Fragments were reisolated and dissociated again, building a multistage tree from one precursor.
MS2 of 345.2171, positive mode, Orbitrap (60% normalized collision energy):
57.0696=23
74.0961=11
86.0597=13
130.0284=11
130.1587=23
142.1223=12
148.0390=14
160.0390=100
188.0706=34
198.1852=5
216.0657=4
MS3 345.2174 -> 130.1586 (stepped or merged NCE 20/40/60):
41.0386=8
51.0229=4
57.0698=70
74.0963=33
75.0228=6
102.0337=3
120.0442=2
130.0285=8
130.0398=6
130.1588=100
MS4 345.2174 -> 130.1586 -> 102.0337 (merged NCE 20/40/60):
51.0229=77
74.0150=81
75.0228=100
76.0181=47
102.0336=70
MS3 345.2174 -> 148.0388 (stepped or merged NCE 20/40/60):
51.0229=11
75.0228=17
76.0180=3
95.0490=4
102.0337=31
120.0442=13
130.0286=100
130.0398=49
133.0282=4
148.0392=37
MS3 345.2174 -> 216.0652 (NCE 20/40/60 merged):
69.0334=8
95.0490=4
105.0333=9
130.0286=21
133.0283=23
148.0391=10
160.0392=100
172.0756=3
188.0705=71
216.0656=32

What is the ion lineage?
C20H29N2O3+ -(C12H9NO3)-> C8H20N+ -(CH16)-> C7H4N+
C20H29N2O3+ -(C12H23NO)-> C8H6NO2+
C20H29N2O3+ -(C8H19N)-> C12H10NO3+
ADDUCT: [M+H]+
FORMULA: C20H28N2O3
SMILES: CC(C)CN(CC(C)C)C(=O)CCCN1C(=O)c2ccccc2C1=O
